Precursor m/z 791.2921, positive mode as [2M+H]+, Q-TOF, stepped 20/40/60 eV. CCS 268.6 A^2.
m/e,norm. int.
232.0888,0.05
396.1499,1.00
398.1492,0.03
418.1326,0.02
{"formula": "C17H22FN5O3S"}
